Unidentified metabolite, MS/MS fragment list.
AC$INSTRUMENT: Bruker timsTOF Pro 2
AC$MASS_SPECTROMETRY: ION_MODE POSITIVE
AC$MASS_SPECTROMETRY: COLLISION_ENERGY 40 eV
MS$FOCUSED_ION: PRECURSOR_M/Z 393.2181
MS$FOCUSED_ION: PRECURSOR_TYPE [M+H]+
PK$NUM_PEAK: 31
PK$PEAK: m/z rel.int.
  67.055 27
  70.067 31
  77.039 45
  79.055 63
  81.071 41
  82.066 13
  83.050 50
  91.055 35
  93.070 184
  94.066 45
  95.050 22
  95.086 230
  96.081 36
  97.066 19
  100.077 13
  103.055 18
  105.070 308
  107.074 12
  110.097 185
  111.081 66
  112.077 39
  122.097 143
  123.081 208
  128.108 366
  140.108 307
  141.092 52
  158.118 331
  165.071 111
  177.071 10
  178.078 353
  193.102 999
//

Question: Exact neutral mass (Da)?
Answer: 392.2100
Question: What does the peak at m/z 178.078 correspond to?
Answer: C14H10+
Question: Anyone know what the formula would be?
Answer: C24H28N2O3
Question: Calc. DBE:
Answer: 12
Question: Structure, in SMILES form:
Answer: O=C(NCC12CC(CO)(CCO1)C2)NC1CCc2ccc(-c3ccccc3)cc21
